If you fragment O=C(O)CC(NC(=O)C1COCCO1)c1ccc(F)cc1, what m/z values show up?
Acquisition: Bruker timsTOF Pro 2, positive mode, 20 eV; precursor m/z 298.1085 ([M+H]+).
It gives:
MZ: [87.0449,97.0453,124.0561,125.0402,132.0660,149.0404,167.0509,238.0881,280.0984]
height: [16,3,7,100,66,23,30,27,4]
ion: ["C4H7O2+","C6H6F+","C7H7FN+",null,"C5H10NO3+","C9H6FO+","C9H8FO2+","C12H13FNO3+","C14H15FNO4+"]
Ion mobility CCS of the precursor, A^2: 166.3
